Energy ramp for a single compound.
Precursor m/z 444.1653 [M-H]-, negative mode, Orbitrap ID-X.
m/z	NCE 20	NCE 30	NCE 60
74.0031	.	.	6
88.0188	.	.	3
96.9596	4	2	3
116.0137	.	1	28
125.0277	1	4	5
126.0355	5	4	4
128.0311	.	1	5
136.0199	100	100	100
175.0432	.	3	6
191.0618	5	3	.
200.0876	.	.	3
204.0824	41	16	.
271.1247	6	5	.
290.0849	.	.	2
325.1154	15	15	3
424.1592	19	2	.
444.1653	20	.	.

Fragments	424.1592 C22H20F2N5O2-; 136.0199 C7H3FNO-; 116.0137 C7H2NO-
Formula	C22H22F3N5O2
Smiles	CCc1c(C(=O)N(CC)CC(=O)Nc2c(F)cccc2F)nnn1Cc1ccc(F)cc1
